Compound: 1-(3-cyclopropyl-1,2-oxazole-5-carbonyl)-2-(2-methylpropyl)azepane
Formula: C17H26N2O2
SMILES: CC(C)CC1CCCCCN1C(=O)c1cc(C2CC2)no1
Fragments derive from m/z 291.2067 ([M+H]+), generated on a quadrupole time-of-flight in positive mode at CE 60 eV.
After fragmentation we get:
# Intense
136.040
# Moderate
80.013	80.050	108.045
# Faint
68.013	79.054	81.034	84.045
